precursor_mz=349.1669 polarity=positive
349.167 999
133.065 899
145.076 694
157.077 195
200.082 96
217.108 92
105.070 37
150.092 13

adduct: [M+H]+
formula: C20H20N4O2
groups: urea, benzene ring, pyrazole
smiles: O=C(NCc1cnn(-c2ccccc2)c1)NC1CCOc2ccccc21
name: 1-(3,4-dihydro-2H-1-benzopyran-4-yl)-3-[(1-phenyl-1H-pyrazol-4-yl)methyl]urea
instrument: Bruker timsTOF Pro 2
collision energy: 20 eV
ccs: 190.6
